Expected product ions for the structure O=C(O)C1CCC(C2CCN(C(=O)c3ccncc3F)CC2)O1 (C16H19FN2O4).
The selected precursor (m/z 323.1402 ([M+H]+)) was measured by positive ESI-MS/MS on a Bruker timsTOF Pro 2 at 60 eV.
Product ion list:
77.040 | 3; 78.035 | 4; 79.055 | 2; 87.045 | 3 <C4H7O2+>; 91.055 | 5; 96.025 | 5 <C5H3FN+>; 97.033 | 5 <C5H4FN+>; 98.041 | 100 <C5H5FN+>; 106.066 | 2; 108.081 | 8; 124.020 | 6 <C6H3FNO+>; 133.077 | 3; 147.056 | 4; 152.108 | 2; 185.072 | 2; 187.087 | 2
Collision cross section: 176.6
